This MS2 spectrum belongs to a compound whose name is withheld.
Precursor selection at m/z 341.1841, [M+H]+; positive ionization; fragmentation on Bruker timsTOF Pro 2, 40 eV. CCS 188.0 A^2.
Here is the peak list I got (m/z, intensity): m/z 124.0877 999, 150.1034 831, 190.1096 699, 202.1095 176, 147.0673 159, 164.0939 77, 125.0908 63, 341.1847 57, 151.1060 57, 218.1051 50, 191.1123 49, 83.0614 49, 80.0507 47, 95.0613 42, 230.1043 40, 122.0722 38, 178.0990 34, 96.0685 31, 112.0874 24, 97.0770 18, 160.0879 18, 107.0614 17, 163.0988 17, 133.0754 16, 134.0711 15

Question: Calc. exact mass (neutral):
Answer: 340.1760
Question: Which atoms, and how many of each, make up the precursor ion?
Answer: C16H21N8O+
Question: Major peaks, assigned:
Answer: 190.1096 C9H12N5+, 150.1034 C8H12N3+, 124.0877 C6H10N3+
Question: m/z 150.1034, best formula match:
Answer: C8H12N3+
Question: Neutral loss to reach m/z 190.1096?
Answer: C7H9N3O
Question: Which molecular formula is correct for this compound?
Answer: C16H20N8O
Question: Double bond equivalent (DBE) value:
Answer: 11
Question: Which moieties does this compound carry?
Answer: lactam, aniline nitrogen, pyrazole, pyrimidine
Question: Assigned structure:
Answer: Cc1cc(N2CCC(Nc3nc(C)nc4c3cnn4C)C2=O)n(C)n1
